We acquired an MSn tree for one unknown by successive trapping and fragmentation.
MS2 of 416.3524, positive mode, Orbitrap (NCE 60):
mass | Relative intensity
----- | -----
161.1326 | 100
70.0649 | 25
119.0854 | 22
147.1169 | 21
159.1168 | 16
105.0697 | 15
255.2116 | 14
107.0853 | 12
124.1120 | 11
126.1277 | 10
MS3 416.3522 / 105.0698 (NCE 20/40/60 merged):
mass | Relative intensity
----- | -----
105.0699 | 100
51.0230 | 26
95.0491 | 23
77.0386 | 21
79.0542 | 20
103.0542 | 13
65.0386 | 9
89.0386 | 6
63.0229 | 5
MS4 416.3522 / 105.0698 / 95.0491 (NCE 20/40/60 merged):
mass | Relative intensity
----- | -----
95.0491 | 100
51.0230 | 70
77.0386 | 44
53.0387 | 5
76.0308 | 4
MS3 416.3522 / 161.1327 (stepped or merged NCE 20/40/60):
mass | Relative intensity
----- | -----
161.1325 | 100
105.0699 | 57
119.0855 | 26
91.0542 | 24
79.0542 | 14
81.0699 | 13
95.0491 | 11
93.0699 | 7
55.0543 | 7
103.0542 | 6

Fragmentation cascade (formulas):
C27H46NO2+, minus C19H37NO2 gives C8H9+
C27H46NO2+, minus C15H29NO2 gives C12H17+
ADDUCT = [M+H]+
FORMULA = C27H45NO2
CLASS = Steroidal alkaloids
SMILES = CC1CCC2(NC1)OC1CC3C4CCC5CC(O)CCC5(C)C4CCC3(C)C1C2C
NAME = Tomatidine
